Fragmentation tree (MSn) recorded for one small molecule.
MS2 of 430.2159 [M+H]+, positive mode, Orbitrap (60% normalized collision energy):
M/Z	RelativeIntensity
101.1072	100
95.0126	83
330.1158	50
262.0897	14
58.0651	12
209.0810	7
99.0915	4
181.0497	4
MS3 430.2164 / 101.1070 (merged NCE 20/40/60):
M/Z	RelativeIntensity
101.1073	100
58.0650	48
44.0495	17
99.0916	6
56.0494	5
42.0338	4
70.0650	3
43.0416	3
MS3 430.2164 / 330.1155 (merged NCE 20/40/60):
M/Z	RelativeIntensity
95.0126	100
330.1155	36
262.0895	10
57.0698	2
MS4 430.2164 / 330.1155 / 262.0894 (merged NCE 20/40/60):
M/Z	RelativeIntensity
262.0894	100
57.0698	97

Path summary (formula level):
C23H32N3O3S+, minus C18H19NO3S gives C5H13N2+
C23H32N3O3S+, minus C5H12N2 gives C18H20NO3S+, minus C4H4O gives C14H16NO2S+
Formula: C23H31N3O3S. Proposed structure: c1ccc(C(=O)Nc2sc3c(c2C(=O)N2CCN(C)CC2)CCC(C(C)(C)C)C3)o1. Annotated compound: N-{6-tert-butyl-3-[(4-methyl-1-piperazinyl)carbonyl]-4,5,6,7-tetrahydro-1-benzothien-2-yl}-2-furamide.
